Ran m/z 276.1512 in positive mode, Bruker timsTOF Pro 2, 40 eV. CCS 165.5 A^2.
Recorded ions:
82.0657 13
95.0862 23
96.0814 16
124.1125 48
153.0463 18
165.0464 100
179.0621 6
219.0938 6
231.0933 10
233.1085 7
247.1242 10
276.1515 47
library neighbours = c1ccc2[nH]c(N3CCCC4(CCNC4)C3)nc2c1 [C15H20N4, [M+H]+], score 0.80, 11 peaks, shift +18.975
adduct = [M+H]+
neutral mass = 275.1434
formula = C15H18FN3O
fragments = 165.0464 C8H6FN2O+, 124.1125 C8H14N+, 95.0862 C7H11+
rdbe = 8
name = 8-(5-fluoro-1,3-benzoxazol-2-yl)-2,8-diazaspiro[4.5]decane
smiles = Fc1ccc2oc(N3CCC4(CCNC4)CC3)nc2c1
